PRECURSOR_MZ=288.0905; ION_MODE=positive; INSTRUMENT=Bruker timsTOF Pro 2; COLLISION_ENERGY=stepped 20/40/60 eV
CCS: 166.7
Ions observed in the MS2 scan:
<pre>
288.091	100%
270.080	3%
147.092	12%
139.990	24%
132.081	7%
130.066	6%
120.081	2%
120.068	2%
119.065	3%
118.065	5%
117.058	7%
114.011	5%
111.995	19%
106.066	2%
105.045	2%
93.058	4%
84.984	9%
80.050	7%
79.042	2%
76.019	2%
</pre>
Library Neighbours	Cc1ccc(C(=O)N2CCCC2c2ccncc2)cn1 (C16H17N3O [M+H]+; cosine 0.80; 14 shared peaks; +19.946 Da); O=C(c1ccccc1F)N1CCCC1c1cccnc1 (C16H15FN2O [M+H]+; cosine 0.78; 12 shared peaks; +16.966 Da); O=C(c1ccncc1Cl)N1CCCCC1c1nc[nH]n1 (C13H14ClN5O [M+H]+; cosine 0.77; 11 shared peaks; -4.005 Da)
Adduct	[M+H]+
Candidate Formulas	C12H15ClFN3O2 (-1.6 ppm), C15H14ClN3O (+2.4 ppm), C7H12F3N5O4 (-3.2 ppm), C9H16ClF2N3O3 (-5.6 ppm), C18H10FN3 (-9.2 ppm); 34 CHNOPSFCl formulas within 10 ppm
Formula	C15H14ClN3O
Groups	amide; pyridine; pyrrolidine; aryl chloride
Smiles	O=C(c1ccncc1Cl)N1CCCC1c1cccnc1
